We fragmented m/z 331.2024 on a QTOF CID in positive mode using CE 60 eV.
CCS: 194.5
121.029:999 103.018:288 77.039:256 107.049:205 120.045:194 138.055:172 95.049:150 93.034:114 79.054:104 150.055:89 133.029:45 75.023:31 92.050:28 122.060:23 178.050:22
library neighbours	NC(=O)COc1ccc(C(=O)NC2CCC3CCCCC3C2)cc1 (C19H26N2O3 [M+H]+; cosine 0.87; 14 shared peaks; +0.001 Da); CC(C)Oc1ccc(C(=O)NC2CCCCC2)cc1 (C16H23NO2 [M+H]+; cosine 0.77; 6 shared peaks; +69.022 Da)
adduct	[M+H]+
formula	C19H26N2O3
fragments	138.055 C7H8NO2+, 121.029 C7H5O2+, 120.045 C7H6NO+, 107.049 C7H7O+, 103.018 C7H3O+, 95.049 C6H7O+, 93.034 C6H5O+, 77.039 C6H5+
groups	amide; benzene ring
smiles	O=C(COc1ccc(C(=O)NC2CCCC2)cc1)NC1CCCC1
name	N-cyclopentyl-4-[(cyclopentylcarbamoyl)methoxy]benzamide
